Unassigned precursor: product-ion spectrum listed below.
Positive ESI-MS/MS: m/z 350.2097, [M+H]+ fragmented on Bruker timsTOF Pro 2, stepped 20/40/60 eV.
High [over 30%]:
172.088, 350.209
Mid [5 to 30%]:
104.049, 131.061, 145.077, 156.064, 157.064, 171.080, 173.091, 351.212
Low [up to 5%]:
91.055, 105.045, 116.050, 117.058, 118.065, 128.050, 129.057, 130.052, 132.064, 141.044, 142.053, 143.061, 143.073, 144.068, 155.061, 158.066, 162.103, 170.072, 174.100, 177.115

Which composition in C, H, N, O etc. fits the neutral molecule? C19H23N7. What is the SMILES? c1ccc(N2CCCC(NCc3cn(C)nc3-c3ccncc3)C2)nn1.
